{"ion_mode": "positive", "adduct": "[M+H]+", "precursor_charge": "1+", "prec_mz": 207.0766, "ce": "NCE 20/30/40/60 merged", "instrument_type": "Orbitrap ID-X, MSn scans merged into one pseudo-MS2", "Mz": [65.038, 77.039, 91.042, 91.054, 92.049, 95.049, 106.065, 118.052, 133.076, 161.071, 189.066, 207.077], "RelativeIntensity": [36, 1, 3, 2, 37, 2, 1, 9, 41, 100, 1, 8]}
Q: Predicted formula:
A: C10H10N2O3
Q: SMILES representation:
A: Cn1c(=O)n(CC(=O)O)c2ccccc21
